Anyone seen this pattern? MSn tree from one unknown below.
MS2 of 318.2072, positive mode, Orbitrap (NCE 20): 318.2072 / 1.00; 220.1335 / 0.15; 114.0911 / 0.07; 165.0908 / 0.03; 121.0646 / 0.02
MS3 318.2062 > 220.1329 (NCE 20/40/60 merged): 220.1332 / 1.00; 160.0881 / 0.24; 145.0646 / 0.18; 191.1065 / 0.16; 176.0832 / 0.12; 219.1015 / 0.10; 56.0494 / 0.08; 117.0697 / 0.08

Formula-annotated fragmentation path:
C19H28NO3+ -(C6H10O)-> C13H18NO2+
ADDUCT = [M+H]+
FORMULA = C19H27NO3
SMILES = CCCCC1CN2CCc3cc(OC)c(OC)cc3C2CC1=O
